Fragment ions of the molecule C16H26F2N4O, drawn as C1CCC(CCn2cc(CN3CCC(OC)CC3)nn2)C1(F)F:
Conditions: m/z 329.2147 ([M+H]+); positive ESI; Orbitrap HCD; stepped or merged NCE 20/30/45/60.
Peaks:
44.0494=0.218 <C2H6N+>;68.0493=0.101 <C4H6N+>;79.0540=0.085 <C6H7+>;80.0493=0.043 <C5H6N+>;84.0806=0.059 <C5H10N+>;85.0446=0.151 <C5H6F+>;
85.0646=0.054 <C5H9O+>;91.0540=0.124 <C7H7+>;93.0697=0.155 <C7H9+>;95.0489=0.056 <C6H7O+>;106.0650=0.045;113.0760=0.094 <C7H10F+>;
128.1069=0.475 <C7H14NO+>;137.1073=0.061;146.0776=0.058;168.1257=0.078;269.1825=0.102;297.1886=0.043 <C15H23F2N4+>;
301.2086=0.172;329.2146=1.000 <C16H27F2N4O+>
